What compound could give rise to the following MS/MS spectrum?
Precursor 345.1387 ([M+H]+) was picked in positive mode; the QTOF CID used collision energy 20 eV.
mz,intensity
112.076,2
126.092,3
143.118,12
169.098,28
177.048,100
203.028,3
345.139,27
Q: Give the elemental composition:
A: C17H20N4O2S
Q: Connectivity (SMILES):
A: O=C1CC(CCNC(=O)Nc2csnc2-c2ccccc2)CN1C
